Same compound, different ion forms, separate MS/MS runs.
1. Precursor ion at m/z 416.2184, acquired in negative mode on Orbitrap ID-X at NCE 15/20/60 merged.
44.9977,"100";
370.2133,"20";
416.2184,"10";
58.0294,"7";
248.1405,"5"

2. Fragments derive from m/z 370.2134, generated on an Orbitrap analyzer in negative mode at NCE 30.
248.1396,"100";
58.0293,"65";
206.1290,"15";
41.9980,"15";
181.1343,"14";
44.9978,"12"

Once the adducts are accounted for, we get 371.2202 from 416.2184 as [M+HCOO]-; 371.2207 from 370.2134 as [M-H]-.
{"formula": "C21H29N3O3", "fragments": "from the [M-H]- precursor, 248.1396 C13H18N3O2-, 206.1290 C11H16N3O-, 181.1343 C10H17N2O-, 58.0293 C2H4NO-, 41.9980 CNO-", "smiles": "CC(=O)NCC12CC(C(=O)NCCc3ccccc3)(C1)C1(CCNCC1)O2"}
